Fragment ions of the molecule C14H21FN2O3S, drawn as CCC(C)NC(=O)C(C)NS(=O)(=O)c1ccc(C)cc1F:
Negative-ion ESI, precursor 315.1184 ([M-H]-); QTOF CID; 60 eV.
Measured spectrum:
77.966/100,79.981/4,89.040/63,102.034/3,103.042/8,104.050/13,106.066/5,107.050/2,109.046/79,120.045/7,124.056/31,125.040/4,130.065/7,168.012/53,188.019/22,194.027/6
